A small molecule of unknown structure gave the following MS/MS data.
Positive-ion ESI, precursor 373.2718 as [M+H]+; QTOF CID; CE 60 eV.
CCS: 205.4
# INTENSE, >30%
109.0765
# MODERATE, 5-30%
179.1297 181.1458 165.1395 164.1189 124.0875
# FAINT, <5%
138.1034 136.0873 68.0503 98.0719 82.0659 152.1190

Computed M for [M+H]+: 373.2718 - 1.0073 = 372.2645
Within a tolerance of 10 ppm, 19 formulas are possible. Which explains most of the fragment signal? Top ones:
C17H33FN6O2 -1.0 ppm, 100%
C20H32N6O +2.1 ppm, 100%
C18H37N4O2P -2.4 ppm, 100%
C19H36N2O5 +5.6 ppm, 100%
C17H36N6OS -7.0 ppm, 100%
No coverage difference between C20H32N6O and C19H36N2O5 was observed; formula = C20H32N6O (+2.1 ppm, RDBE 8).
What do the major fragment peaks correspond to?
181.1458 C9H17N4+, loss of C11H16N2O
179.1297 C9H15N4+, loss of C11H18N2O
165.1395 C10H17N2+, loss of C10H16N4O
164.1189 C9H14N3+, loss of C11H19N3O
138.1034 C7H12N3+, loss of C13H21N3O
136.0873 C7H10N3+, loss of C13H23N3O
124.0875 C6H10N3+, loss of C14H23N3O
109.0765 C6H9N2+, loss of C14H24N4O
68.0503 C4H6N+, loss of C16H27N5O
Which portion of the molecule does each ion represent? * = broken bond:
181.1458 *N1CCC(c2n[nH]c(CC)n2)CC1
179.1297 *N1CCC(c2n[nH]c(CC)n2)CC1
165.1395 *Cc1c(C)nn(CC(C)C)c1C
164.1189 *CCC(CC*)c1n[nH]c(CC)n1
Conclusion: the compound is CCc1nc(C2CCN(C(=O)Cc3c(C)nn(CC(C)C)c3C)CC2)n[nH]1, formula C20H32N6O.
Exact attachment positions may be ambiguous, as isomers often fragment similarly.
